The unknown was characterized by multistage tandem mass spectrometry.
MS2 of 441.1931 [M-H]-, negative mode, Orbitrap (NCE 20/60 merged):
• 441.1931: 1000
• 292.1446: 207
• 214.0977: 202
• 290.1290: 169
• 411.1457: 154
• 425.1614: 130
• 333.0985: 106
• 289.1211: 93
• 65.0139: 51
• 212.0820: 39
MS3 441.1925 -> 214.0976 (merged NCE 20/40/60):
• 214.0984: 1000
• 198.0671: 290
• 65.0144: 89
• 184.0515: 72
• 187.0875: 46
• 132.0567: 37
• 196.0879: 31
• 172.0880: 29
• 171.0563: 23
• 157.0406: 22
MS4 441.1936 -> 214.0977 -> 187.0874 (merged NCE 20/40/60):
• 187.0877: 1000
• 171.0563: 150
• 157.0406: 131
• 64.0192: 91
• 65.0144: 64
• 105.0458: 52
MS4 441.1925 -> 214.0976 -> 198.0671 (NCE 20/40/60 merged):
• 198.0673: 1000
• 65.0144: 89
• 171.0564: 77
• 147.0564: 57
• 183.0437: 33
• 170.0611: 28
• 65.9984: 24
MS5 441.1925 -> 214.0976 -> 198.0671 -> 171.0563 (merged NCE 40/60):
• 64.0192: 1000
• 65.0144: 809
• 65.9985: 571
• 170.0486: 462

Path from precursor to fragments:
C26H25N4O3- -(C14H13NO2)-> C12H12N3O- -(CHN)-> C11H11N2O-
C26H25N4O3- -(C14H13NO2)-> C12H12N3O- -(CH4)-> C11H8N3O- -(CHN)-> C10H7N2O-
Question: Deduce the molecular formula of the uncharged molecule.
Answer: C26H26N4O3
Question: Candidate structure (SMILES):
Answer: COc1cccc(NC(=O)c2cnn3c2NC2=C(C(=O)CC(C)(C)C2)C3c2ccccc2)c1
